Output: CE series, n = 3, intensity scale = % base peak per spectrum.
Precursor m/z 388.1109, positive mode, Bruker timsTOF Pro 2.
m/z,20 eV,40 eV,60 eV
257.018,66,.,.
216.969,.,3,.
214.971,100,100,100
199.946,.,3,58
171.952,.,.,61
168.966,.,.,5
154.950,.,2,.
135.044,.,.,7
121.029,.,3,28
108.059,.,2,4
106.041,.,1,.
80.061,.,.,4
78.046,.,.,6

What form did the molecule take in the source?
[M+H]+
Fragmentation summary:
257.018 C11H14BrO2+, 214.971 C8H8BrO2+, 199.946 C7H5BrO2+, 171.952 C6H5BrO+
MolecularFormula:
C17H26BrNO4
Annotation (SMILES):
CCCOc1c(Br)cc(CNCC2(O)CCOCC2)cc1OC
